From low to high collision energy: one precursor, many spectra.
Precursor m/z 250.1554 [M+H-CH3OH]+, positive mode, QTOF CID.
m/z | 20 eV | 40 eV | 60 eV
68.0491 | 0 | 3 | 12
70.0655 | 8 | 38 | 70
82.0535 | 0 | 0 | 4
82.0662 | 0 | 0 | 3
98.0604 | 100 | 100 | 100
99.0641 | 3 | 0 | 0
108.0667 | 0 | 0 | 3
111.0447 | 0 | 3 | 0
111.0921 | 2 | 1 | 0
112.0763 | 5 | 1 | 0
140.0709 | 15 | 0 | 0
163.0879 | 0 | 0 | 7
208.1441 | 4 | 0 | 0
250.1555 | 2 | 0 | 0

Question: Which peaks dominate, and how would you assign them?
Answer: 140.0709 C7H10NO2+, 98.0604 C5H8NO+, 70.0655 C4H8N+, 68.0491 C4H6N+
Question: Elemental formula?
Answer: C14H23N3O3
Question: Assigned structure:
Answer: CCC(CC)(OC)c1noc(C2CCN(C(C)=O)C2)n1
